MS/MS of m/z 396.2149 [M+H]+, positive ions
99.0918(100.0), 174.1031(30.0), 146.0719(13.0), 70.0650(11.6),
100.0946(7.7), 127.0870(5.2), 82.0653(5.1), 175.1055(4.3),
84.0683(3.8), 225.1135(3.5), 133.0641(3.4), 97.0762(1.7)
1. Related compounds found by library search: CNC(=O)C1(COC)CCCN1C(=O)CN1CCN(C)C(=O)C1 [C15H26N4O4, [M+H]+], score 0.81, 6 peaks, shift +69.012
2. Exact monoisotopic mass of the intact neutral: 395.2070
3. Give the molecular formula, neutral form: C20H25N7O2
4. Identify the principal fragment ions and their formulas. 225.1135 C13H13N4+; 174.1031 C10H12N3+; 146.0719 C8H8N3+; 127.0870 C6H11N2O+; 99.0918 C5H11N2+; 84.0683 C4H8N2+; 82.0653 C5H8N+; 70.0650 C4H8N+
5. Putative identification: N-{1-[3-(1H-imidazol-1-yl)propyl]-1H-1,3-benzodiazol-2-yl}-2-(2-oxopiperazin-1-yl)propanamide
6. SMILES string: CC(C(=O)Nc1nc2ccccc2n1CCCn1ccnc1)N1CCNCC1=O
7. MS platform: Bruker timsTOF Pro 2
8. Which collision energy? 60 eV
9. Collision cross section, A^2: 192.2
